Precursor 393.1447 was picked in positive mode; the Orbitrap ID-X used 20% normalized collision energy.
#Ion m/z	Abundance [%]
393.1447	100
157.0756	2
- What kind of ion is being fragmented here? [M+H]+
- Possible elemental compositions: C22H20N2O5 (+0.5 ppm), C19H24ClF3O3 (+2.1 ppm), C15H18ClFN10 (-3.6 ppm), C17H29ClN2O2S2 (+3.9 ppm); 75 CHNOPSFCl formulas within 5 ppm
- What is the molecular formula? C22H20N2O5
- Anyone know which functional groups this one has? amide; ketone; phenol; benzene ring; pyridine
- SMILES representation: CC1(C)CC(=O)c2c(O)cc(OCC(=O)Nc3cccc4ncccc34)cc2O1
